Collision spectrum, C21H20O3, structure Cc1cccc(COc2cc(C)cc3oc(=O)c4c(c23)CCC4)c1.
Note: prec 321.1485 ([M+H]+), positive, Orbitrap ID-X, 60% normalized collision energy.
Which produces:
#mass/charge,rel. int. [%]
79.0538,9
95.0488,4
103.0539,6
105.0695,100
171.0804,4
187.0754,5
188.0831,2
215.0703,89
216.0780,4
